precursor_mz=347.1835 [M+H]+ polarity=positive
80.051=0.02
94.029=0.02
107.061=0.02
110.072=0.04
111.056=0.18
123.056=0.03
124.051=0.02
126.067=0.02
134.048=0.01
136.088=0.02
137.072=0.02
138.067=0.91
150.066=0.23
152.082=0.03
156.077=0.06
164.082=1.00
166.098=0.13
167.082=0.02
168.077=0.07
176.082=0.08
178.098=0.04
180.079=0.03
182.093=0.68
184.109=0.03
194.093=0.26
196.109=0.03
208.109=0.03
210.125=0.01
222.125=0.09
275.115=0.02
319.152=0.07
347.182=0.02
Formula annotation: C16H22N6O3
Formula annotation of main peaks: 182.093 C8H12N3O2+; 164.082 C8H10N3O+; 138.067 C6H8N3O+
Assigned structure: CCOc1cc(N2CCOC(CNc3nccn(C)c3=O)C2)ncn1
Give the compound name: 3-({[4-(6-ethoxypyrimidin-4-yl)morpholin-2-yl]methyl}amino)-1-methyl-1,2-dihydropyrazin-2-one
Which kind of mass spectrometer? Bruker timsTOF Pro 2
CE: 40 eV
CCS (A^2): 180.2
